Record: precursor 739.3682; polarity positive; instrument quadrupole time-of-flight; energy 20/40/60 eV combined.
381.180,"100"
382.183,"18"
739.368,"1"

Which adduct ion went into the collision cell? [2M+Na]+. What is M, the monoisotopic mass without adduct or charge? 358.1893. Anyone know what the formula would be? C20H26N2O4.
